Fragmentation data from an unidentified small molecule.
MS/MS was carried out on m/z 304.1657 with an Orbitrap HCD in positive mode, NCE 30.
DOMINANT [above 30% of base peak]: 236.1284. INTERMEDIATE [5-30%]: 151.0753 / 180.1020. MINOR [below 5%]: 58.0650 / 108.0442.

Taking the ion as [M+H]+, the neutral mass is 304.1657 - 1.0073 = 303.1584 Da.
Mass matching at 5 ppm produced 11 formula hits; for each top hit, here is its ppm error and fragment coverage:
C16H21N3O3 +0.4 ppm, 100%
C9H21N9OS -1.8 ppm, 100%
C11H22ClN7O +3.3 ppm, 100%
Rather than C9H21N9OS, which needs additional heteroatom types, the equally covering C16H21N3O3 is selected (+0.4 ppm, RDBE 8).
Interpretation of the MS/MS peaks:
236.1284 C13H18NO3+, loss of C3H4N2
180.1020 C10H14NO2+, loss of C6H8N2O
151.0753 C9H11O2+, loss of C7H11N3O
Compound: c1cc(OC)c(OC)cc1CC(=O)NCCCn1ccnc1; Formula: C16H21N3O3
Heads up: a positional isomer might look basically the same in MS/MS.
